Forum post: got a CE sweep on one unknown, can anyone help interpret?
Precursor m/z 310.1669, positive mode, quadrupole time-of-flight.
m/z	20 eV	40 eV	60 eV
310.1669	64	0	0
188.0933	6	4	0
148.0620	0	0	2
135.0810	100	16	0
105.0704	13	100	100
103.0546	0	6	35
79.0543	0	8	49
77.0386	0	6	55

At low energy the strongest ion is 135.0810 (C9H11O+), but at high energy 105.0704 (C8H9+) outgrows it.
What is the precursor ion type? [M+H]+. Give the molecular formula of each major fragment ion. 135.0810 C9H11O+; 105.0704 C8H9+; 103.0546 C8H7+; 79.0543 C6H7+; 77.0386 C6H5+. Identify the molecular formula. C17H19N5O. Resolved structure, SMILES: n1(C2CC2)cnc2c(NCc3cccc(C)c3OC)ncnc21. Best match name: 9-cyclopropyl-N-[(2-methoxy-3-methylphenyl)methyl]-9H-purin-6-amine.
